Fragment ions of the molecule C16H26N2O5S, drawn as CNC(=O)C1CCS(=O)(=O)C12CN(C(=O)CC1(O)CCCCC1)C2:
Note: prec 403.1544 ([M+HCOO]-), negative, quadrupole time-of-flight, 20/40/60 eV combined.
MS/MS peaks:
# m/z	rel. int.
134.061	7
136.077	14
193.098	13
195.114	22
259.075	11
291.171	14
293.187	6
357.148	100
